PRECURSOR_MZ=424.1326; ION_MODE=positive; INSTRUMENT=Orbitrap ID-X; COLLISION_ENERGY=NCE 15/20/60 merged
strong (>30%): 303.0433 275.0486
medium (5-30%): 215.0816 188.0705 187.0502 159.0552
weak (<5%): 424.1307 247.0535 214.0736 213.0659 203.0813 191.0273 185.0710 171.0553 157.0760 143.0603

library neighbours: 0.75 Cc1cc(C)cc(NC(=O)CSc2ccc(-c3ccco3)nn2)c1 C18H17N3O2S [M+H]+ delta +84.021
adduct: [M+H]+
neutral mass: 423.1253
formula: C22H21N3O4S
smiles: Cc1ccc(NC(=O)CSc2nccn(-c3ccc4c(c3)OCCO4)c2=O)c(C)c1
